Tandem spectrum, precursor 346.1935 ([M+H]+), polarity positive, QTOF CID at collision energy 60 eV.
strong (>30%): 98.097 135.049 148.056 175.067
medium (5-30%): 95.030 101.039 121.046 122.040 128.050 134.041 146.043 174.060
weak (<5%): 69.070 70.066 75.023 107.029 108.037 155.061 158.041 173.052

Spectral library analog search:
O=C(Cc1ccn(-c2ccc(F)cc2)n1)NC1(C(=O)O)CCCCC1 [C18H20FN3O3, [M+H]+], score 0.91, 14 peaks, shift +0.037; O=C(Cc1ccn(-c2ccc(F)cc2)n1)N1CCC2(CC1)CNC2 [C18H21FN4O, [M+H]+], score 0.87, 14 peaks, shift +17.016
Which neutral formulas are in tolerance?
C19H24FN3O2 (+2.8 ppm), C11H28FN5O4S (+4.7 ppm), C14H25ClFN7 (+5.3 ppm); 39 CHNOPSFCl formulas within 10 ppm
What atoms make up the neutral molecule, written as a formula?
C19H24FN3O2
Precursor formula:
C19H25FN3O2+
Annotate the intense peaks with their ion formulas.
175.067 C10H8FN2+, 98.097 C6H12N+, 95.030 C6H4F+
Which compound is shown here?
1-[4-(ethoxymethyl)piperidin-1-yl]-2-[1-(4-fluorophenyl)-1H-pyrazol-3-yl]ethan-1-one
Give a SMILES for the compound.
CCOCC1CCN(C(=O)Cc2ccn(-c3ccc(F)cc3)n2)CC1
